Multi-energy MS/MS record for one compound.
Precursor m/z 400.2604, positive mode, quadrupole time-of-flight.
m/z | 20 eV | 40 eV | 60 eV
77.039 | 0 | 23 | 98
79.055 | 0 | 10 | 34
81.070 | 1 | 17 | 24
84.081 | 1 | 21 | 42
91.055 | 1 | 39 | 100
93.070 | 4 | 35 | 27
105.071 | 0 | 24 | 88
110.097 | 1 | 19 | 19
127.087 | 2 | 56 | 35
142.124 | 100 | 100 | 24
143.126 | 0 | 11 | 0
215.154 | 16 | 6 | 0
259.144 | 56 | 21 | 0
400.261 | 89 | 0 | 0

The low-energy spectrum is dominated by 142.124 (C8H16NO+), the high-energy spectrum by 91.055 (C7H7+).
Q: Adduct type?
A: [M+H]+
Q: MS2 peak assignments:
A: 259.144 C15H19N2O2+; 215.154 C14H19N2+; 142.124 C8H16NO+; 127.087 C6H11N2O+; 110.097 C7H12N+; 105.071 C8H9+; 93.070 C7H9+; 91.055 C7H7+
Q: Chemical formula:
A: C23H33N3O3
Q: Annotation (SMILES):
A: COCC1(C2CC2)CN(C(=O)NC2CCN(C(=O)CCc3ccccc3)CC2)C1
